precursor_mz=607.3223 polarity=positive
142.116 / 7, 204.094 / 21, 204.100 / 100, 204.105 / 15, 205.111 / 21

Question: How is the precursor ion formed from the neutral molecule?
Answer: [2M+H]+
Question: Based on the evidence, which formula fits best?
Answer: C16H21N3O3
Question: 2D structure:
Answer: C=CCNC(=O)NC(C)c1ccc2c(c1)OC(CC)C(=O)N2
Question: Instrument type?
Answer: Bruker timsTOF Pro 2
Question: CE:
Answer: 40 eV
Question: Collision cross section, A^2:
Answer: 244.3
